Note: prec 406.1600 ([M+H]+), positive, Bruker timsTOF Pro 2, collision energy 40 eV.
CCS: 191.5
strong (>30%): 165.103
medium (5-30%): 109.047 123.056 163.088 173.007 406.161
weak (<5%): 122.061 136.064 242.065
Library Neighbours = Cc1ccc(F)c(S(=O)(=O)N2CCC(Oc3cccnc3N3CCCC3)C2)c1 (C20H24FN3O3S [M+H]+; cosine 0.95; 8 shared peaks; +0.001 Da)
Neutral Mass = 405.1522
Formula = C20H24FN3O3S
Precursor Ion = C20H25FN3O3S+
Fragments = 173.007 C7H6FO2S+
Rdbe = 10
Name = 3-{[1-(3-fluoro-4-methylbenzenesulfonyl)pyrrolidin-3-yl]oxy}-2-(pyrrolidin-1-yl)pyridine
Smiles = Cc1ccc(S(=O)(=O)N2CCC(Oc3cccnc3N3CCCC3)C2)cc1F
